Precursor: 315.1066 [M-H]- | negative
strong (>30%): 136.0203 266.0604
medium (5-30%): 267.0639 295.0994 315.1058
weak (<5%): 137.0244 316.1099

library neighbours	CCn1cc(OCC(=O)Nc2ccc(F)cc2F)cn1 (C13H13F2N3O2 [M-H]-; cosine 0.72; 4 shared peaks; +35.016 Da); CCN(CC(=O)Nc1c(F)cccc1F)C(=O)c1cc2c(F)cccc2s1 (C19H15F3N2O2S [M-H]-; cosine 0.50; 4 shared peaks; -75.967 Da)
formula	C16H14F2N4O
smiles	CCN(CC(=O)Nc1c(F)cccc1F)c1ccc(C#N)nc1
instrument	Bruker timsTOF Pro 2
collision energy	20 eV
ccs	172.1
